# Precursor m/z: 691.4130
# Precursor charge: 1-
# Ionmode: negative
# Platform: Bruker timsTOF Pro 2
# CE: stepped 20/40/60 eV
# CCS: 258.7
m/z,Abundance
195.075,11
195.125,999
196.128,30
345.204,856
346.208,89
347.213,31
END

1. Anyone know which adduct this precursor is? [2M-H]-
2. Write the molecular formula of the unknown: C17H26N6O2
3. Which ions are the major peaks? 345.204 C17H25N6O2-, 195.125 C9H15N4O-
4. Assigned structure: n1(C)nc(C)c(CC(=O)N(C)CC2OCCC2c2nc(C)n[nH]2)c1C
